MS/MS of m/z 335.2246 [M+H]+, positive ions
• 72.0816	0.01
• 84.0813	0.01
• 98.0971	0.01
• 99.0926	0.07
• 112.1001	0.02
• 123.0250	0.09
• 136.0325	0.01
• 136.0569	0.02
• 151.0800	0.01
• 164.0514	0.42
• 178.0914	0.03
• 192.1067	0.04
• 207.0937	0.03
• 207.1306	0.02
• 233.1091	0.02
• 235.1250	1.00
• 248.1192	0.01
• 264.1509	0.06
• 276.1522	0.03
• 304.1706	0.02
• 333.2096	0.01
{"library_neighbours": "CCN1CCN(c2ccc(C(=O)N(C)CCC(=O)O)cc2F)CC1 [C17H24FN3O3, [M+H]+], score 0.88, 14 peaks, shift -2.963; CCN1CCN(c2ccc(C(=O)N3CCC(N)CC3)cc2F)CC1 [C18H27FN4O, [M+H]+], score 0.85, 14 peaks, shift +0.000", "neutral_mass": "334.2169", "formula": "C18H27FN4O", "precursor_ion": "C18H28FN4O+", "smiles": "CCN1CCN(c2ccc(C(=O)N3CCC(CN)C3)cc2F)CC1", "instrument": "Bruker timsTOF Pro 2", "collision_energy": "40 eV", "ccs": "194.9"}
